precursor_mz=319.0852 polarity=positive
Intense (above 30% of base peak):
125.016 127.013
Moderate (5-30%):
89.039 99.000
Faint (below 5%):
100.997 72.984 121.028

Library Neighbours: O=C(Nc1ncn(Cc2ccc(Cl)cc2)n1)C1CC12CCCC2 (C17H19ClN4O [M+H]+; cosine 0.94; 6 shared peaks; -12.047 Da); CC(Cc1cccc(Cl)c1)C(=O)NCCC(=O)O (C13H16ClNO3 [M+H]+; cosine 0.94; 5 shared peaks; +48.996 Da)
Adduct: [M+H]+
Candidate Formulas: C13H18O7S (+1.9 ppm), C16H15ClN2O3 (+2.5 ppm), C12H8F2N8O (-3.1 ppm), C8H20FN4O2PS2 (+9.4 ppm); 76 CHNOPSFCl formulas within 10 ppm
Formula: C16H15ClN2O3
Fragments: 125.016 C7H6Cl+; 89.039 C7H5+
Diagnostic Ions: 125.016 = chlorobenzyl
Smiles: NC(=O)c1ccccc1OCC(=O)NCc1cccc(Cl)c1
Instrument: Bruker timsTOF Pro 2
Collision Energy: 60 eV
Ccs: 173.5
